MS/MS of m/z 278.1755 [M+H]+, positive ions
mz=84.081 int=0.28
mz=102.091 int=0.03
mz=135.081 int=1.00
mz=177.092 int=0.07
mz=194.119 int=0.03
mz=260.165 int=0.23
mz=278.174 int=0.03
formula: C16H23NO3
fragments: 260.165 C16H22NO2+, 177.092 C11H13O2+, 135.081 C9H11O+, 84.081 C5H10N+
neutral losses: H2O (water) to 260.165
smiles: COc1ccccc1C(C)CC(=O)NC1CC(C)(O)C1
instrument: Bruker timsTOF Pro 2
collision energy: 20 eV
ccs: 165.8
